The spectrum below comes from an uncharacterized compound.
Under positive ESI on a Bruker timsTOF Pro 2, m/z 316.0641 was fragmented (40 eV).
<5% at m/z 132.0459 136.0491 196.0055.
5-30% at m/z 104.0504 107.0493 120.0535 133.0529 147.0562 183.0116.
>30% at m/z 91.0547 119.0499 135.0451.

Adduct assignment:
[M+H-H2O]+
Molecular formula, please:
C16H15NO5S
Molecular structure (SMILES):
Cc1cc(NS(=O)(=O)c2ccc3c(c2)CCO3)ccc1C(=O)O
